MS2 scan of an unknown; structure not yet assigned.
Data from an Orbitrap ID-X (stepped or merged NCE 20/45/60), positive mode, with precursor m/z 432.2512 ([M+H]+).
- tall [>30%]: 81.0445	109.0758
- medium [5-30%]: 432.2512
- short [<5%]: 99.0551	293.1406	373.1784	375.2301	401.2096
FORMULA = C24H29N7O
SMILES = CCN(CC)c1ccc(-c2nc3cc(C(=O)NC)ccc3n2Cc2ccn(CC)n2)cn1
NAME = CBP/p300-IN-3
